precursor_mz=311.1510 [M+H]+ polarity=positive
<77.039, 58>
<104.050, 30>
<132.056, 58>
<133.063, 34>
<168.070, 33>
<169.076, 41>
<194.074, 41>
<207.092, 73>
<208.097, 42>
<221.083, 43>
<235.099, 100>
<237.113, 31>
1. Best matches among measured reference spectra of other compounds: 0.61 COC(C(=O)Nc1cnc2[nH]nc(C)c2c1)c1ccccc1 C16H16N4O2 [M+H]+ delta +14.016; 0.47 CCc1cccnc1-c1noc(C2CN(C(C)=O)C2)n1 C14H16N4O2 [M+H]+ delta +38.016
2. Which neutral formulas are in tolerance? C11H24Cl2N6 (-0.7 ppm), C17H18N4O2 (+2.4 ppm), C15H23N2O3P (-2.9 ppm), C15H28Cl2O2 (-9.4 ppm); 31 CHNOPSFCl formulas within 10 ppm
3. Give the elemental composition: C17H18N4O2
4. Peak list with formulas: 235.099 C14H11N4+, 221.083 C13H9N4+, 133.063 C9H9O+, 132.056 C7H6N3+, 77.039 C6H5+
5. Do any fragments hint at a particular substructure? 77.039 = phenyl
6. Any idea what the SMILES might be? CCOC(C(=O)Nc1cnc2n[nH]c(C)c2c1)c1ccccc1
7. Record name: 2-ethoxy-N-{3-methyl-1H-pyrazolo[3,4-b]pyridin-5-yl}-2-phenylacetamide
8. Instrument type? Bruker timsTOF Pro 2
9. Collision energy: 60 eV
